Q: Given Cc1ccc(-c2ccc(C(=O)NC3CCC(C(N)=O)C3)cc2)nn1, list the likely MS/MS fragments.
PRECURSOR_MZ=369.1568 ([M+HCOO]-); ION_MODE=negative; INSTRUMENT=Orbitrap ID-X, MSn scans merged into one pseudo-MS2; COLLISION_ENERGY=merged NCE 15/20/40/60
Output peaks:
big peaks [> 30 %]	41.9983 [CNO-],44.9977,323.1512 [C18H19N4O2-]
mid-size peaks [5–30 %]	169.0770 [C11H9N2-],212.0829 [C12H10N3O-],305.1406 [C18H17N4O-]
small peaks [≤ 5 %]	135.0565 [C7H7N2O-]
